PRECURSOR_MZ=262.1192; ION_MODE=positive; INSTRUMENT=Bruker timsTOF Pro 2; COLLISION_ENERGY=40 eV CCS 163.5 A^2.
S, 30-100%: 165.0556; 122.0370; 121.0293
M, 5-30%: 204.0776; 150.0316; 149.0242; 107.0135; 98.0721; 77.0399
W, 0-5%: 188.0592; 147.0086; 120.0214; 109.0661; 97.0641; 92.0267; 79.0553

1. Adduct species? [M+H]+
2. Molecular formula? C13H15N3O3
3. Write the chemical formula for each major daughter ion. 165.0556 C9H9O3+, 149.0242 C8H5O3+, 122.0370 C5H4N3O+, 121.0293 C7H5O2+, 77.0399 C6H5+
4. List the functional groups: amide, methoxy, benzene ring, pyrazole
5. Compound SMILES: COc1cccc(C(=O)Nc2cnn(C)c2)c1OC
